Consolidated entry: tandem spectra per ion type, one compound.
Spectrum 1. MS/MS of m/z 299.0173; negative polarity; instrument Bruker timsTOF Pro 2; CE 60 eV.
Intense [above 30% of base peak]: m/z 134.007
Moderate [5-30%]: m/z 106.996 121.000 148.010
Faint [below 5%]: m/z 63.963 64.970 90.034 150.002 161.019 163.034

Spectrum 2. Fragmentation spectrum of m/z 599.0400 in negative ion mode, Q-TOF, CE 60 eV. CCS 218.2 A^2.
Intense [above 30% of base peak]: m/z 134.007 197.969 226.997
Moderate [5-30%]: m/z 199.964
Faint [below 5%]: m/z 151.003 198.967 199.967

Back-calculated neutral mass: 300.0246 from 299.0173 as [M-H]-, 300.0236 from 599.0400 as [2M-H]-.
- MolecularFormula: C11H12N2O4S2
- For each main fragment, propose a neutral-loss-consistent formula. from the [2M-H]- precursor, 197.969 C7H4NO2S2-; 134.007 C7H4NS-
- Structure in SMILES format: CC(C(=O)O)N(C)S(=O)(=O)c1ccc2ncsc2c1
